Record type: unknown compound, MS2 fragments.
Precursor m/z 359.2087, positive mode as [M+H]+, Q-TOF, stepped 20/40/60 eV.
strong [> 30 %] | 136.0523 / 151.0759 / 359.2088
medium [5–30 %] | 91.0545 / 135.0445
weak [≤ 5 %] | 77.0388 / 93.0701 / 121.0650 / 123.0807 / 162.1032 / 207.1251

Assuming [M+H]+, subtracting the adduct gives 359.2087 - 1.0073 = 358.2014 Da for the neutral.
Mass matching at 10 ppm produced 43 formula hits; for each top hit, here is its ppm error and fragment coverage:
C16H27FN4O4 -0.6 ppm, 100%
C12H26N10OS +0.7 ppm, 100%
C17H31N2O4P -2.0 ppm, 100%
C19H26N4O3 +2.6 ppm, 100%
C14H27ClN8O +5.0 ppm, 100%
Tied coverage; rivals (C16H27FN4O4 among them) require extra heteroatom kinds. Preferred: C19H26N4O3, +2.6 ppm, RDBE 9.
Fragment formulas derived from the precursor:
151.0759 C9H11O2+, loss of C10H16N4O
135.0445 C8H7O2+, loss of C11H20N4O
91.0545 C7H7+, loss of C12H20N4O3; benzyl/tropylium
Annotated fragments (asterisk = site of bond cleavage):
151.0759 *Cc1cccc(OC)c1OC
135.0445 *c1cccc(OC)c1OC
The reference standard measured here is (3R,4S)-1-[(2,3-dimethoxyphenyl)methyl]-4-(1,5-dimethyl-1H-pyrazol-4-yl)pyrrolidine-3-carboxamide, C19H26N4O3, C1C(C(N)=O)C(c2cnn(C)c2C)CN1Cc1cccc(OC)c1OC.
